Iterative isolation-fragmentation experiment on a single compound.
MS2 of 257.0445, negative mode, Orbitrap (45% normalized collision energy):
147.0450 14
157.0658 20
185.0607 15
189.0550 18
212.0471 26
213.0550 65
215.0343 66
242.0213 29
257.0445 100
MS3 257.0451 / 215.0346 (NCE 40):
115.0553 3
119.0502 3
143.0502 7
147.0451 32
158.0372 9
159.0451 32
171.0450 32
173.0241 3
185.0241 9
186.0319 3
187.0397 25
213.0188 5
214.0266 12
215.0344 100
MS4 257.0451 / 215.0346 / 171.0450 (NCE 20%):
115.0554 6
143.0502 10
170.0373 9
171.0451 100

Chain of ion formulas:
C14H9O5-, minus C2H2O gives C12H7O4-, minus CO2 gives C11H7O2-
Question: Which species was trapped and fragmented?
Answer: [M-H]-
Question: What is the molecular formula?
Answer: C14H10O5
Question: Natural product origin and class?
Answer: Shikimates and Phenylpropanoids / Coumarins / Isocoumarins
Question: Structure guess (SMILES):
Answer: Cc1cc(O)cc2oc(=O)c3c(O)cc(O)cc3c12
Question: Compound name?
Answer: Alternariol
